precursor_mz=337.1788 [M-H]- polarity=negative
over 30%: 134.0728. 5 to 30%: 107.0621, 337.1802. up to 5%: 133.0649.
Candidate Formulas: C18H22N6O (+1.7 ppm), C15H23FN6O2 (-1.7 ppm), C14H27FN2O6 (+2.3 ppm), C18H30N2S2 (+3.1 ppm), C23H24F2 (+4.3 ppm); 36 CHNOPSFCl formulas within 10 ppm
Formula: C18H22N6O
Fragments: 134.0728 C7H8N3-; 107.0621 C6H7N2-
Rdbe: 11
Smiles: O=C(NCc1ccc(N2CCCC2)nc1)Nc1cnc(C2CC2)nc1
Instrument: Bruker timsTOF Pro 2
Collision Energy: 20/40/60 eV combined
Ccs: 199.1
